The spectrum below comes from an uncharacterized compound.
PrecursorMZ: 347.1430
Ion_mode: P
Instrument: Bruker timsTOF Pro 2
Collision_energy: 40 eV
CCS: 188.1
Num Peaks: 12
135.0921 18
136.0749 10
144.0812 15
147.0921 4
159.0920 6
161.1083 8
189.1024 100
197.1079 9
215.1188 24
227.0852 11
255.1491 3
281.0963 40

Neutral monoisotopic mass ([M+H]+): 347.1430 - 1.0073 = 346.1357 Da
Formula: C18H22N2O3S, +1.8 ppm, RDBE 9 (one of 78 candidates at 10 ppm).
Fragments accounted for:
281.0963 C13H17N2O3S+, loss of C5H6
227.0852 C10H15N2O2S+, loss of C8H8O
215.1188 C13H15N2O+, loss of C5H8O2S
189.1024 C11H13N2O+, loss of C7H10O2S
144.0812 C10H10N+, loss of C8H13NO3S
136.0749 C8H10NO+, loss of C10H13NO2S
135.0921 C8H11N2+, loss of C10H12O3S
Everything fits Cc1ccc(NC(=O)C2CC3C=CC2C3)cc1N1CCCS1(=O)=O, a C18H22N2O3S molecule.
